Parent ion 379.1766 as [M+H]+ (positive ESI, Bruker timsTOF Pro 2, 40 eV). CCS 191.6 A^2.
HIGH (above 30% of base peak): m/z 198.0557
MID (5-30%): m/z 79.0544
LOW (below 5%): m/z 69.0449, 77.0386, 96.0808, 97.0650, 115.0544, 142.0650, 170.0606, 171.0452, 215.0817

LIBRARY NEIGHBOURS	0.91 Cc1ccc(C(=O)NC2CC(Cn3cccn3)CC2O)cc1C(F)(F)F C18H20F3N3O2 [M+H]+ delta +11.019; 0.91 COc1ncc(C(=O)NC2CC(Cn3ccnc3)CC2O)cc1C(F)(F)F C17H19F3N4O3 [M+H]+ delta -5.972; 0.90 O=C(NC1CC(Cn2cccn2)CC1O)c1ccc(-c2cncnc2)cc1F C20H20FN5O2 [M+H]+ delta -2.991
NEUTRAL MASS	378.1692
FORMULA	C21H22N4O3
FRAGMENTS	198.0557 C12H8NO2+; 170.0606 C11H8NO+; 96.0808 C6H10N+; 79.0544 C6H7+; 69.0449 C3H5N2+
GROUPS	amide, alcohol, benzene ring, pyridine, pyrazole
SMILES	O=C(NC1CC(Cn2cccn2)CC1O)c1ccncc1Oc1ccccc1
